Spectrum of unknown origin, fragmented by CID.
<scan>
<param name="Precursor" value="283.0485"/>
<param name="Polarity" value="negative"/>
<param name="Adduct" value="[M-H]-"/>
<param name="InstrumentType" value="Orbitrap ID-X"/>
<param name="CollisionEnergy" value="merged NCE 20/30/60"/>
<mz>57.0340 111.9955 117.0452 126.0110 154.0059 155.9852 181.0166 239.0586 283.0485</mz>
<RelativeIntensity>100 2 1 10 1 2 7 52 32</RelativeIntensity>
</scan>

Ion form [M-H]-; neutral M computed as 283.0485 + 1.0073 = 284.0558.
22 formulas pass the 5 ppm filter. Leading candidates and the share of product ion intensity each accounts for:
C10H9FN4O5 +0.3 ppm, 97%
C9H15F2N2O2PS -0.8 ppm, 100%
C11H13N2O5P -1.5 ppm, 100%
C12H13ClN2O4 -2.1 ppm, 100%
C12H13ClN2O4 or C11H13N2O5P? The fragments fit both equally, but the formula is C12H13ClN2O4 (-2.1 ppm, RDBE 7).
Product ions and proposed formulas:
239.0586 C11H12ClN2O2-, loss of carbon dioxide (CO2)
181.0166 C8H6ClN2O-, loss of C4H6O3
57.0340 C3H5O-, loss of C9H7ClN2O3
Proposed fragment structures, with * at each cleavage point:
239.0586 *CC1COCCN1C(=O)c1ccc(Cl)cn1
181.0166 *CCN(*)C(=O)c1ccc(Cl)cn1
57.0340 *CCOC*
Verdict: O=C(O)CC1COCCN1C(=O)c1ccc(Cl)cn1 (formula C12H13ClN2O4).
